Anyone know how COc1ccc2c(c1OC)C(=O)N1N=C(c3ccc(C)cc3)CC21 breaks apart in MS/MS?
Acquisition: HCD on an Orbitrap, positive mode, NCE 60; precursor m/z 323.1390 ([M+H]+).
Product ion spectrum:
91.0541, 31 [C7H7+]
105.0698, 25 [C8H9+]
116.0494, 15 [C8H6N+]
117.0572, 15 [C8H7N+]
118.0650, 17 [C8H8N+]
121.0521, 11
132.0807, 26 [C9H10N+]
148.0393, 34 [C8H6NO2+]
149.0472, 27 [C8H7NO2+]
162.0551, 14 [C9H8NO2+]
163.0629, 12 [C9H9NO2+]
164.0707, 25 [C9H10NO2+]
174.0552, 33 [C10H8NO2+]
177.0423, 38 [C9H7NO3+]
190.0500, 14 [C10H8NO3+]
192.0657, 100 [C10H10NO3+]
